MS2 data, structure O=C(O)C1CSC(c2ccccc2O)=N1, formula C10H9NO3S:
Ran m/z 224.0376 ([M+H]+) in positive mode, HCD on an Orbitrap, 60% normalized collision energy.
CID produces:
(57.987, 32)
(58.995, 999)
(65.038, 38)
(86.989, 25)
(92.049, 116)
(120.044, 417)
(150.037, 94)
(178.032, 119)
